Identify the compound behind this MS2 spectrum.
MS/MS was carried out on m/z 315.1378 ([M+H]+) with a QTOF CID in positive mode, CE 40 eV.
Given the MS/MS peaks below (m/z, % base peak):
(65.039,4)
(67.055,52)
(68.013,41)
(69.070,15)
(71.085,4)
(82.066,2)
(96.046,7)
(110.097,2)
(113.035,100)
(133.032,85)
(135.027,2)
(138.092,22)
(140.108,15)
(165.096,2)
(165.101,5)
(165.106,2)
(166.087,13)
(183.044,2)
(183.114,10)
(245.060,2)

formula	C14H22N2O4S
smiles	CCC(CC)c1cc(C(=O)NC2CCS(=O)(=O)CC2)on1
name	N-(1,1-dioxo-1lambda6-thian-4-yl)-3-(pentan-3-yl)-1,2-oxazole-5-carboxamide
